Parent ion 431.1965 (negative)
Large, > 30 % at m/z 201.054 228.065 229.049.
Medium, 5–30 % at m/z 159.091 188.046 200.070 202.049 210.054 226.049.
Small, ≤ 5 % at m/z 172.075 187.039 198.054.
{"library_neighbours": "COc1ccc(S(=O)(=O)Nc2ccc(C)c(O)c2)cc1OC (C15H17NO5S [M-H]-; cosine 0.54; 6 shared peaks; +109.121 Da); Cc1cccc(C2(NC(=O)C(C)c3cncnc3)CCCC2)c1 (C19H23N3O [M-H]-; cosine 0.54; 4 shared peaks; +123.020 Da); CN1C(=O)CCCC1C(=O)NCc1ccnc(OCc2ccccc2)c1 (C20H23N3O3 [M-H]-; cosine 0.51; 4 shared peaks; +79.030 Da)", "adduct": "[M-H]-", "candidate_formulas": "C19H30F6N2S (+0.9 ppm), C16H29ClF4N6O (+2.4 ppm), C26H28N2O4 (-2.6 ppm); 70 CHNOPSFCl formulas within 5 ppm", "formula": "C26H28N2O4", "precursor_ion": "C26H27N2O4-", "class": "Phenylpropanoids and polyketides / Coumarins and derivatives", "smiles": "Cc1cc(=O)oc2cc(OC(C)C)c(CCC(=O)NCCc3c[nH]c4ccccc34)cc12", "instrument": "Orbitrap ID-X", "collision_energy": "NCE 60"}
